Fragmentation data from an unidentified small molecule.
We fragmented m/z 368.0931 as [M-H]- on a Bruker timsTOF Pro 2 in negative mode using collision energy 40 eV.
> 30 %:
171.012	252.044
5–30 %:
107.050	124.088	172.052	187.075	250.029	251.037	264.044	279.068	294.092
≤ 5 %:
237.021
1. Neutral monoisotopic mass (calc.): 369.0995
2. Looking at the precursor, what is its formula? C15H18N3O6S-
3. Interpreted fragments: 294.092 C13H16N3O3S-; 264.044 C11H10N3O3S-; 252.044 C10H10N3O3S-; 250.029 C10H8N3O3S-; 171.012 C7H7O3S-; 124.088 C6H10N3-; 107.050 C7H7O-
4. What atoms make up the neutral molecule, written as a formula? C15H19N3O6S
5. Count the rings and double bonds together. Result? 8
6. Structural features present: carboxylic acid; methoxy; aniline nitrogen; sulfonamide; benzene ring; pyrazole
7. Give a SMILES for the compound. COc1cc(S(=O)(=O)Nc2ccn(C(C)C)n2)cc(C(=O)O)c1OC
